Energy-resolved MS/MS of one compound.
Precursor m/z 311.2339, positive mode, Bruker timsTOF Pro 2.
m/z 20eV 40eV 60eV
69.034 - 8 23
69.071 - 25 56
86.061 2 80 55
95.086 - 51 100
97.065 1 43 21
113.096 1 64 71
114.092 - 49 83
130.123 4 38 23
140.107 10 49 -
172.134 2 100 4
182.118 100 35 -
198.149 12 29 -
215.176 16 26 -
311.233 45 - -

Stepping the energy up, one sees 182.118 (C10H16NO2+) lose its lead to 95.086 (C7H11+).
Ion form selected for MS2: [M+H]+. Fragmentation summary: 215.176 C11H23N2O2+, 198.149 C11H20NO2+, 182.118 C10H16NO2+, 172.134 C9H18NO2+, 140.107 C8H14NO+, 130.123 C7H16NO+, 114.092 C6H12NO+, 113.096 C7H13O+. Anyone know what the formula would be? C17H30N2O3. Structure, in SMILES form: CC(CC(=O)NCC1(C)CCOCC1)NC(=O)C1CCCC1.
